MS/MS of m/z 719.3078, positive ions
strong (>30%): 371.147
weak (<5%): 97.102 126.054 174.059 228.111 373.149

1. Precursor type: [2M+Na]+
2. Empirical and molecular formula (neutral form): C20H20N4O2
3. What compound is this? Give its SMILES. O=C(Nc1ccc(C(=O)N2CCCCC2)nc1)c1cccc2cc[nH]c12
4. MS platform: Bruker timsTOF Pro 2
5. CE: 60 eV
6. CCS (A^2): 276.0
